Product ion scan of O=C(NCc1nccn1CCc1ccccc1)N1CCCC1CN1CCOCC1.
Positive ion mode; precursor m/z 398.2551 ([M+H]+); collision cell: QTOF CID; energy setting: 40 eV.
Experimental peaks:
m/z,intensidade
84.0810,474
105.0706,720
171.1500,281
185.1081,386
228.1135,999
CCS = 193.5
